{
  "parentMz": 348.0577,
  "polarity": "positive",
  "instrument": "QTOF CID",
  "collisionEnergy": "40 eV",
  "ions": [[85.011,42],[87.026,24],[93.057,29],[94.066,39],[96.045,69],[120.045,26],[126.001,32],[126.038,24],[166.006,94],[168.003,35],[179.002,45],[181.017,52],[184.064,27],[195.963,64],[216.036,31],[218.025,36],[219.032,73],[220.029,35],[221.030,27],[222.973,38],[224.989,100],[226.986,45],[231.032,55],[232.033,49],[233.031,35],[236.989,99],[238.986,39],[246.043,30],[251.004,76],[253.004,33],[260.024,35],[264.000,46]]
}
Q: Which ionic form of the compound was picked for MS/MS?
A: [M+H]+
Q: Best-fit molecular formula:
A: C16H14ClN3O2S
Q: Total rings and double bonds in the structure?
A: 11
Q: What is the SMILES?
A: C=CCn1c(SCc2cc(C)on2)nc2cc(Cl)ccc2c1=O
Q: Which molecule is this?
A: 7-chloro-2-{[(5-methyl-1,2-oxazol-3-yl)methyl]sulfanyl}-3-(prop-2-en-1-yl)-3,4-dihydroquinazolin-4-one
